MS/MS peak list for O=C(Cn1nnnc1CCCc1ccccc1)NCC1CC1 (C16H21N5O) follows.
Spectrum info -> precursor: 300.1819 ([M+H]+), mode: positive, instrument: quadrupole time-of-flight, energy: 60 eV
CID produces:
77.0392:2
84.0811:2
91.0550:45
103.0544:4
105.0705:12
115.0537:4
116.0506:6
116.0604:2
117.0585:7
117.0706:6
118.0648:3
126.0470:2
127.0552:30
128.0631:100
129.0699:54
130.0652:6
131.0737:10
143.0732:6
144.0806:3
146.0972:10
Collision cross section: 173.9
